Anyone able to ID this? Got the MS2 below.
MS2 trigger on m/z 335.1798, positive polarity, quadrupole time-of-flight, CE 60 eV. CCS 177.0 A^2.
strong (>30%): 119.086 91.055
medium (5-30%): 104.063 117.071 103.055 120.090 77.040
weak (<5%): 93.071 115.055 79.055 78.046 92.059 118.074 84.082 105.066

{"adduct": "[M+H]+", "precursor_ion": "C18H27N2O2S+", "fragments": "119.086 C9H11+; 104.063 C8H8+; 91.055 C7H7+", "diagnostic_ions": "91.055 = benzyl/tropylium, 77.040 = phenyl", "formula": "C18H26N2O2S", "rdbe": "7", "groups": "amide; thioether; benzene ring; piperidine", "smiles": "CC(=O)N1CCC(NC(=O)CSCc2cc(C)cc(C)c2)CC1", "name": "N-(1-acetylpiperidin-4-yl)-2-{[(3,5-dimethylphenyl)methyl]sulfanyl}acetamide"}
